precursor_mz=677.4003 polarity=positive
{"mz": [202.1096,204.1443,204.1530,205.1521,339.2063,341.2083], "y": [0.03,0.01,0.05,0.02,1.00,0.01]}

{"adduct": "[2M+H]+", "formula": "C17H22N8", "groups": "piperidine, imidazole, pyrimidine", "smiles": "c1nc(N2CCCC(c3nnc4n3CCCCC4)C2)c2[nH]cnc2n1", "instrument": "Bruker timsTOF Pro 2", "collision_energy": "60 eV", "ccs": "241.2"}
